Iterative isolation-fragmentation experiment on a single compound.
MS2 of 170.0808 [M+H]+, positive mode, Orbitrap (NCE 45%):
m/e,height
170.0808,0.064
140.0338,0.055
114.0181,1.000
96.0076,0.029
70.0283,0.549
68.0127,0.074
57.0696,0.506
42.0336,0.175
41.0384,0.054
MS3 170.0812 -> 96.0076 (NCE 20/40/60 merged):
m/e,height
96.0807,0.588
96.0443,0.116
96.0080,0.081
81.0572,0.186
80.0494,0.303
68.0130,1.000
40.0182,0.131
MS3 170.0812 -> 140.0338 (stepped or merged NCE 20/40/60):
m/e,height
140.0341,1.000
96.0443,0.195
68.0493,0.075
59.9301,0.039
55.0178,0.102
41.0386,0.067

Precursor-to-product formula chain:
C8H12NO3+ -(C4H10O)-> C4H2NO2+
C8H12NO3+ -(C2H6)-> C6H6NO3+
1. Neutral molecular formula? C8H11NO3
2. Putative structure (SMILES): CC(C)(C)c1ncc(C(=O)O)o1
